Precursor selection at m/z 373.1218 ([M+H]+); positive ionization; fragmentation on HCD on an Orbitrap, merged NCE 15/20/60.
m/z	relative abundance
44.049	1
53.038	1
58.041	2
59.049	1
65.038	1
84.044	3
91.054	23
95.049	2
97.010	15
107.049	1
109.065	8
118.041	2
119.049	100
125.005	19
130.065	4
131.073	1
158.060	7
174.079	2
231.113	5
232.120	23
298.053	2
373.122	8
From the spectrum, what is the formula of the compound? C19H20N2O4S. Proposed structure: COCCNc1oc(-c2ccccc2C)nc1S(=O)(=O)c1ccccc1.
